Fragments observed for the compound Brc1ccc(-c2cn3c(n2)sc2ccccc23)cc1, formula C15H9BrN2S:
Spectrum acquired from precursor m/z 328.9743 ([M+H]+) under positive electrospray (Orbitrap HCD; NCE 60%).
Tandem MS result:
peak_mz | Height
:-: | :-:
218.084 | 3.1
223.045 | 12.6
224.053 | 2.6
249.048 | 11.7
250.056 | 100.0
328.974 | 6.1
